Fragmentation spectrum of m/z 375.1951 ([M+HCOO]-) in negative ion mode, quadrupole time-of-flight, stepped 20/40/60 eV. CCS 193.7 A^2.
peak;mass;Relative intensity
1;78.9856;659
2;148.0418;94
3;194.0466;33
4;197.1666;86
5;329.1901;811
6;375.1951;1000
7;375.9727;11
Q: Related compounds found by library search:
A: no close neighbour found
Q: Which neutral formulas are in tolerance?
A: C18H31ClO3 (+2.2 ppm), C16H30N2O3S (-2.5 ppm), C11H25F3N6O2 (-6.7 ppm), C17H28F2N2S (+8.4 ppm); 25 CHNOPSFCl formulas within 10 ppm
Q: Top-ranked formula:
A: C16H30N2O3S
Q: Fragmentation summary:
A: 329.1901 C16H29N2O3S-, 197.1666 C11H21N2O-, 78.9856 CH3O2S-
Q: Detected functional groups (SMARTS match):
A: sulfone, urea, pyrrolidine
Q: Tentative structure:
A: CCC1(CC)CCC(NC(=O)N2CCC(S(C)(=O)=O)C2)CC1
